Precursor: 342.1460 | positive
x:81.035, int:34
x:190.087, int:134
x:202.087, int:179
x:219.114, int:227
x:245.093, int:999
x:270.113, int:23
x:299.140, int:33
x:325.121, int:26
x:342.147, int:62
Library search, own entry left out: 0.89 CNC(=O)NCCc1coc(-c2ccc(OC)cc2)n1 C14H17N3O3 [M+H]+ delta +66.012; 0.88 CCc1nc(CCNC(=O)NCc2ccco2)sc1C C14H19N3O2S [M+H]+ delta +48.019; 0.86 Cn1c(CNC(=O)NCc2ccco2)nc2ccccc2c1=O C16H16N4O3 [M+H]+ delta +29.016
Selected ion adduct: [M+H]+
What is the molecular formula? C18H19N3O4
Parent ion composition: C18H20N3O4+
Compound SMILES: COc1ccc(-c2nc(CCNC(=O)NCc3ccco3)co2)cc1
Which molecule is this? 1-[(furan-2-yl)methyl]-3-{2-[2-(4-methoxyphenyl)-1,3-oxazol-4-yl]ethyl}urea
Instrument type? Bruker timsTOF Pro 2
Collision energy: 20 eV
Collision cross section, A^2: 181.7
